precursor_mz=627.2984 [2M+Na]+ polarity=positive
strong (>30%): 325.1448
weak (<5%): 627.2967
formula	C16H19FN4O
instrument	Bruker timsTOF Pro 2
collision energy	20/40/60 eV combined
ccs	236.1
